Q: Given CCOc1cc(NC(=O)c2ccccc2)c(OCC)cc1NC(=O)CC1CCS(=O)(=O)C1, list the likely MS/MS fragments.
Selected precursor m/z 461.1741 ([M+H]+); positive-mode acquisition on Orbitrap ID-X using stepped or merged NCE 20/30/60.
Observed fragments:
S, >30%: m/z 105.0333 [C7H5O+] / 301.1545 [C17H21N2O3+]
M, 5-30%: m/z 77.0383 [C6H5+] / 95.0488 [C6H7O+] / 167.0812 / 196.1205 [C10H16N2O2+] / 461.1734 [C23H29N2O6S+]
W, <5%: m/z 339.1371 [C16H23N2O4S+]
